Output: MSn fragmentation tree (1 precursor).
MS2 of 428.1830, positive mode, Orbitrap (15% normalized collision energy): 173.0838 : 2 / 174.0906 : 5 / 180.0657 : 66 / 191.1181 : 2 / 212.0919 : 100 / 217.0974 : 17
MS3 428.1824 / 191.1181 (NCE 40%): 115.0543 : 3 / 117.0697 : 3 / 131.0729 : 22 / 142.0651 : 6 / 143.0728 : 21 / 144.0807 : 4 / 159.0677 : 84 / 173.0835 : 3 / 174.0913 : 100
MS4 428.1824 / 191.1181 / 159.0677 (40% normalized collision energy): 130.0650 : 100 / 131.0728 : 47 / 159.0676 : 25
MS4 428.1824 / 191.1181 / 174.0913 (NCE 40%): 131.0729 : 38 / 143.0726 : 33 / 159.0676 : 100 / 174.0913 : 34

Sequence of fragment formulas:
C22H26N3O6+, minus C11H11NO5 gives C11H15N2O+, minus CH6N gives C10H9NO+
C22H26N3O6+, minus C11H11NO5 gives C11H15N2O+, minus H3N gives C11H12NO+
adduct	[M+H]+
formula	C22H25N3O6
smiles	COC(=O)c1cc(OC)c(OC)cc1NC(=O)NCCc1c[nH]c2ccc(OC)cc12
